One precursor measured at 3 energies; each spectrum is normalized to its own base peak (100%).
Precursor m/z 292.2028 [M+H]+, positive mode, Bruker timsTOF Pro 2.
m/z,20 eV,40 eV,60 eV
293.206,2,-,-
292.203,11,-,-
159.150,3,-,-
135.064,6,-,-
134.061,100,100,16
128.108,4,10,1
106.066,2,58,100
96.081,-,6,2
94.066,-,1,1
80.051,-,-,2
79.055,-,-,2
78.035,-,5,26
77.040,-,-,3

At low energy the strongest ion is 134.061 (C8H8NO+), but at high energy 106.066 (C7H8N+) outgrows it.
FRAGMENTS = 134.061 C8H8NO+; 106.066 C7H8N+; 78.035 C5H4N+
FORMULA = C16H25N3O2
SMILES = COC1CC(CN(C)C(=O)CCc2ccccn2)N(C)C1
